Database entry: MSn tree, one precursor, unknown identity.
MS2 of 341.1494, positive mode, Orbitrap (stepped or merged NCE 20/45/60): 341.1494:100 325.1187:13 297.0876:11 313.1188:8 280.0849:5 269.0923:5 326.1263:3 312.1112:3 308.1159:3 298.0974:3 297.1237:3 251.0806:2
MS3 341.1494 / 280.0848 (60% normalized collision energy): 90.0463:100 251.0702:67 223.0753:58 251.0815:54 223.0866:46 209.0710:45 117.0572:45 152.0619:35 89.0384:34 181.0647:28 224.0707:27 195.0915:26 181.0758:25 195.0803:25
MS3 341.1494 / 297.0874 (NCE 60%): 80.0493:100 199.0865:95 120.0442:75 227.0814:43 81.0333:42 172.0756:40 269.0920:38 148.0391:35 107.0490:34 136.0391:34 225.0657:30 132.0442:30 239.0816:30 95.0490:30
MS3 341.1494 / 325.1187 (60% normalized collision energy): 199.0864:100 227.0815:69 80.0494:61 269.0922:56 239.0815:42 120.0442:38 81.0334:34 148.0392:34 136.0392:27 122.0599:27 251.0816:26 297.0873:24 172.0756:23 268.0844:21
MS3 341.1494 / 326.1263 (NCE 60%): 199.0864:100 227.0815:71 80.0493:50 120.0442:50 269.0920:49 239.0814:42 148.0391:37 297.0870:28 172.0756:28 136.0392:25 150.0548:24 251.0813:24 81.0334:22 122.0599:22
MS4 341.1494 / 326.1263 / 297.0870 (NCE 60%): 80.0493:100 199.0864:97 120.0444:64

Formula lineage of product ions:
C19H21N2O4+, minus C3H9O gives C16H12N2O3+
C19H21N2O4+, minus C3H8 gives C16H13N2O4+
C19H21N2O4+, minus CH4 gives C18H17N2O4+
C19H21N2O4+, minus CH3 gives C18H18N2O4+, minus C2H5 gives C16H13N2O4+
Adduct	[M+H]+
Formula	C19H20N2O4
Smiles	CCOc1ccc(-c2[nH]ncc2-c2ccc(OC)c(OC)c2)c(O)c1
